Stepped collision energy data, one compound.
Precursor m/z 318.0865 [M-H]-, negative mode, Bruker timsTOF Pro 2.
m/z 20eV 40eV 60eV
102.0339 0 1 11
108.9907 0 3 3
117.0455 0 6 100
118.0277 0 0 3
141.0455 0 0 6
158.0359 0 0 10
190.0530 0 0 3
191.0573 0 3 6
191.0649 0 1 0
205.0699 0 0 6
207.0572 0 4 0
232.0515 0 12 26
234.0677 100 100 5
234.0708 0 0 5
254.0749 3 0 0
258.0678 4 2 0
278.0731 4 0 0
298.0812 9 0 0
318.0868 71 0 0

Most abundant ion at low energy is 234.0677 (C14H8N3O-); at high energy it is 117.0455 (C7H5N2-).
Which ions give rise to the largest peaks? 234.0677 C14H8N3O-; 117.0455 C7H5N2-; 102.0339 C7H4N-. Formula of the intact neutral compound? C16H12F3N3O. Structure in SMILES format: O=C(CC(F)(F)F)Nc1ccc(-n2ncc3ccccc32)cc1. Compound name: 3,3,3-trifluoro-N-[4-(1H-indazol-1-yl)phenyl]propanamide.
